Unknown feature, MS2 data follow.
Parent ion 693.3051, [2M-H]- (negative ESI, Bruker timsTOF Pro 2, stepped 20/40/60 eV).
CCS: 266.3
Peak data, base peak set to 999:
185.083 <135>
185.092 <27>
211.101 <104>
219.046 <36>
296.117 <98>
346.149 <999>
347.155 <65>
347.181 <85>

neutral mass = 347.1558
precursor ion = C34H37F4N10O2-
fragments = 346.149 C17H18F2N5O-, 185.083 C10H9N4-
formula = C17H19F2N5O
rdbe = 10
groups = amide; pyridine; piperazine; pyrazole
smiles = O=C(C1CC1C(F)F)N1CCN(c2cc(-c3cccnc3)n[nH]2)CC1
name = 1-[(1S,2S)-2-(difluoromethyl)cyclopropanecarbonyl]-4-[3-(pyridin-3-yl)-1H-pyrazol-5-yl]piperazine
